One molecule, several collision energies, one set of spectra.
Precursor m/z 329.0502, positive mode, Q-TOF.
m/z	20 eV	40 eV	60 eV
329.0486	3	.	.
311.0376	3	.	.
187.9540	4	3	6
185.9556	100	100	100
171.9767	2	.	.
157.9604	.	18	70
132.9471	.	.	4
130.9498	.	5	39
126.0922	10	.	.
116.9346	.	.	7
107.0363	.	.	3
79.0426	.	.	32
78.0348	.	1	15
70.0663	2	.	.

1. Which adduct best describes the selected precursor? [M+H]+
2. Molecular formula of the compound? C13H17BrN2O3
3. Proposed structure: CC(CN(C(=O)c1cc(Br)cn1C)C1CC1)C(=O)O
